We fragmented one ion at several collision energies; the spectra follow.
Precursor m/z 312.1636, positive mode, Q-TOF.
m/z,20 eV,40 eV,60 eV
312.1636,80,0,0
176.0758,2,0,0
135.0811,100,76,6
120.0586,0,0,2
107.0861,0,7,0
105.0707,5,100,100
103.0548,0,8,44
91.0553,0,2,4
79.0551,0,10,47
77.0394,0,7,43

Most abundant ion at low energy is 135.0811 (C9H11O+); at high energy it is 105.0707 (C8H9+).
ADDUCT: [M+H]+
FORMULA: C16H25NO3S
SMILES: COc1cccc(CN2CCC(C)(C)S(=O)(=O)CC2)c1C
